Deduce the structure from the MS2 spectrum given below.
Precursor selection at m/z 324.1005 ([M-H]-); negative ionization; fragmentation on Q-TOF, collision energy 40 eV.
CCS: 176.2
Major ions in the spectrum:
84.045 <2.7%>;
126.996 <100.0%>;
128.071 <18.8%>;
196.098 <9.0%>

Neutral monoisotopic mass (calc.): 325.1081
The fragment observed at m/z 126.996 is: C6H4ClO-
Assigned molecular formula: C16H20ClNO4
Sum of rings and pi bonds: 7
Predicted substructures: carboxylic acid, amide, benzene ring, pyrrolidine, aryl chloride
Please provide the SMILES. CC1(C(=O)O)CCN(C(=O)CCCOc2ccccc2Cl)C1
